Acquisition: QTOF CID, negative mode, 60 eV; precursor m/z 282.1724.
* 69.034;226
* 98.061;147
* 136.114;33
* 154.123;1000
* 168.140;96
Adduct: [M-H]-
Candidate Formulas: C16H21N5 (-0.1 ppm), C15H25NO4 (+4.7 ppm), C15H26ClN3 (-6.5 ppm), C10H23F2N5O2 (-8.1 ppm), C9H26N5O3P (+8.3 ppm); 12 CHNOPSFCl formulas within 10 ppm
Formula: C15H25NO4
Fragments: 168.140 C10H18NO-, 154.123 C9H16NO-, 136.114 C9H14N-, 98.061 C5H8NO-, 69.034 C4H5O-
Name: 1-(4-cyclopentylbutanoyl)-4-hydroxypiperidine-4-carboxylic acid
Smiles: O=C(CCCC1CCCC1)N1CCC(O)(C(=O)O)CC1
